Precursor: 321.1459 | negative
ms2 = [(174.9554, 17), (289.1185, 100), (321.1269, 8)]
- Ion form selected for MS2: [M-H]-
- Formulas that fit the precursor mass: C22H20F2 (-0.4 ppm), C16H22N2O5 (+0.9 ppm), C17H26N2S2 (-1.8 ppm), C13H23FN2O6 (-2.6 ppm); 20 CHNOPSFCl formulas within 5 ppm
- Give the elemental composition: C16H22N2O5
- Proposed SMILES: COC(=O)CCCNC(=O)c1ccnc(OC2CCOCC2)c1
- MS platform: Orbitrap ID-X
- CE: NCE 20
